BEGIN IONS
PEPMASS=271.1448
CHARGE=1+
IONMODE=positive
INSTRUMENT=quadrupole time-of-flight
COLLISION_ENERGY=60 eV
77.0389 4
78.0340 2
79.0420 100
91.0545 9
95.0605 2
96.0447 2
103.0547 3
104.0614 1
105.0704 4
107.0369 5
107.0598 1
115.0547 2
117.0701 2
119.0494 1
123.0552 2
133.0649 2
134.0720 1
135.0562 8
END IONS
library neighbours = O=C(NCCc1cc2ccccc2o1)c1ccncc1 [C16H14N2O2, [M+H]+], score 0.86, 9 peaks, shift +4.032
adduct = [M+H]+
neutral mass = 270.1368
formula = C16H18N2O2
diagnostic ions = 91.0545 = benzyl/tropylium; 77.0389 = phenyl
smiles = COc1ccc(C)cc1CCNC(=O)c1ccncc1
